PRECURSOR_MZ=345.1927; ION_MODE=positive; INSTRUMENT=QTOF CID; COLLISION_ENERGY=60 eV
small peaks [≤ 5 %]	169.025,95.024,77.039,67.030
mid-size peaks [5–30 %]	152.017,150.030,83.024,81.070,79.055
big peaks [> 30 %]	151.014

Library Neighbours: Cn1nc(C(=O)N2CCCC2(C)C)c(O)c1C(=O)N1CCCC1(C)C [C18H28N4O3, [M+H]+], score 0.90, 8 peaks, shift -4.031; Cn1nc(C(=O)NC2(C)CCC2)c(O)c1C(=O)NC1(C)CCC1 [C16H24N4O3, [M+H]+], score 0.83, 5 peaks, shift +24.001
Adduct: [M+H]+
Formula: C18H24N4O3
Precursor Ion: C18H25N4O3+
Fragments: 151.014 C6H3N2O3+, 81.070 C6H9+, 79.055 C6H7+
Smiles: Cn1nc(C(=O)NC2CC=CCC2)c(O)c1C(=O)NC1CC=CCC1
Name: N3,N5-bis(cyclohex-3-en-1-yl)-4-hydroxy-1-methyl-1H-pyrazole-3,5-dicarboxamide
